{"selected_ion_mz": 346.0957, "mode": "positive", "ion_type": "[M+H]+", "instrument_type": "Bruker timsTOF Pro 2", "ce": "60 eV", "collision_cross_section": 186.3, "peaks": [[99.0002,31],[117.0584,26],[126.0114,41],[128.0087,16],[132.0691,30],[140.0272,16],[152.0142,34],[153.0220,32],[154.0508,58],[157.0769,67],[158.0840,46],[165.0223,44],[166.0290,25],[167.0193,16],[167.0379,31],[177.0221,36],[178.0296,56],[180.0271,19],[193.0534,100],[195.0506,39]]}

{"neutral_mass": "345.0880", "precursor_ion": "C17H17ClN3O3+", "fragments": "193.0534 C10H10ClN2+; 177.0221 C9H6ClN2+; 165.0223 C8H6ClN2+; 158.0840 C10H10N2+; 154.0508 C7H8NO3+", "formula": "C17H16ClN3O3", "rdbe": "11", "groups": "ester; benzene ring; pyridine; imidazole; aryl chloride", "smiles": "CC(OC(=O)c1ccn(C)c(=O)c1)c1nc2cc(Cl)ccc2n1C"}
